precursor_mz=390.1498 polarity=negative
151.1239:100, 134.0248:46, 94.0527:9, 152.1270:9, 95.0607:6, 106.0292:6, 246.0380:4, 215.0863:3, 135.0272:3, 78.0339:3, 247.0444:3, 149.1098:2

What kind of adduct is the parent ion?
[M-H]-
Monoisotopic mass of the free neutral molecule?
391.1566
Molecular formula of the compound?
C19H25N3O4S
Contained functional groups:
carboxylic acid, aniline nitrogen, sulfonamide, benzene ring, pyrazole
Putative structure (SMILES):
Cc1nn(CC(C)C)c(C)c1S(=O)(=O)N1CCC(C(=O)O)c2ccccc21
MS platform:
Bruker timsTOF Pro 2
CE:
60 eV
Collision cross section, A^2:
273.2
